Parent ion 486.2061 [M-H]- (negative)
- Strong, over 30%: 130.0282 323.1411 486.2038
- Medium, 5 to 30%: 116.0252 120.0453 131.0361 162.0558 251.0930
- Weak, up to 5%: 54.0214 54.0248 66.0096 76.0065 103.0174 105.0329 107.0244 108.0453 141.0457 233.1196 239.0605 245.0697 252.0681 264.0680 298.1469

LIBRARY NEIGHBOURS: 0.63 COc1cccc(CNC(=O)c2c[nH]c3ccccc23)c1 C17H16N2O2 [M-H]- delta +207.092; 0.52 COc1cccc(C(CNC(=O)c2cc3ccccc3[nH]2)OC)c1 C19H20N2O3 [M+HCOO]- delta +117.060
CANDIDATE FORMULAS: C26H26FN7O2 (+0.4 ppm), C16H33ClF2N9O2P (-3.6 ppm), C20H37Cl2F2N5S (+3.9 ppm), C22H43Cl2NO2S2 (+4.4 ppm), C15H34N7O9P (-4.5 ppm); 115 CHNOPSFCl formulas within 5 ppm
FORMULA: C26H26FN7O2
FRAGMENTS: 323.1411 C17H16FN6-; 251.0930 C14H11N4O-; 162.0558 C9H8NO2-; 131.0361 C6H3N4-; 120.0453 C7H6NO-; 116.0252 C6H2N3-; 108.0453 C6H6NO-
CLASS: Organoheterocyclic compounds > Diazinanes > Piperazines
SMILES: C=CC(=O)Nc1cccc(Oc2nc(Nc3ccc(N4CCN(C)CC4)c(F)c3)nc3[nH]ccc23)c1
NAME: Avitinib
INSTRUMENT: Orbitrap ID-X, MSn scans merged into one pseudo-MS2
COLLISION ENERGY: merged NCE 20/40/45/60
